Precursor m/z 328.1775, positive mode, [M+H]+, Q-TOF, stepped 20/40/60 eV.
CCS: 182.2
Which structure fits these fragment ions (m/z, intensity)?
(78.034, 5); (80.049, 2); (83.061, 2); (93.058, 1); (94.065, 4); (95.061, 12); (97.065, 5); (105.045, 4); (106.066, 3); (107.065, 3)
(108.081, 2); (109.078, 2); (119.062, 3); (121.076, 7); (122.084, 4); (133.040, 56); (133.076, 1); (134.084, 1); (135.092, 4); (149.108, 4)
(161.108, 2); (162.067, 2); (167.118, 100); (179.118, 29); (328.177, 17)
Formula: C17H21N5O2
Smiles: Cn1nccc1C1OCCCC1CNC(=O)c1ccc(C#N)n1C
Name: 5-cyano-1-methyl-N-{[(2R,3S)-2-(1-methyl-1H-pyrazol-5-yl)oxan-3-yl]methyl}-1H-pyrrole-2-carboxamide
